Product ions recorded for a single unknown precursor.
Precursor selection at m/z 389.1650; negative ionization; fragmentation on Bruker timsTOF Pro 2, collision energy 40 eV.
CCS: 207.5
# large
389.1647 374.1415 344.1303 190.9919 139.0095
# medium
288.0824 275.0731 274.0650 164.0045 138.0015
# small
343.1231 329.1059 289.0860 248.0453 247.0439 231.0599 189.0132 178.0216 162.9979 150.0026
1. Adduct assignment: [M-H]-
2. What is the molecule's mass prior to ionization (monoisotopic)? 390.1726
3. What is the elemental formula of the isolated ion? C19H25N4O3S-
4. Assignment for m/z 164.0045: C7H4N2OS-
5. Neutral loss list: CH3 (a methyl radical) to 374.1415
6. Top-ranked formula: C19H26N4O3S
7. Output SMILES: COc1cccc2sc(NC(=O)N3CCC(CN4CCOCC4)CC3)nc12
